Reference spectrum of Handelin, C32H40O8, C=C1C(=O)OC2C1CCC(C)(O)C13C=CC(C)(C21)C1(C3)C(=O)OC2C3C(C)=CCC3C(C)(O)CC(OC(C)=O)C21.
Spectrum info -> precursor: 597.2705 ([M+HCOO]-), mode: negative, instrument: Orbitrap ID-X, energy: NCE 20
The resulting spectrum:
mass/charge,Relative [%],assignment
44.998,100,CHO2-
227.107,12,C15H15O2-
351.143,7,
597.270,15,
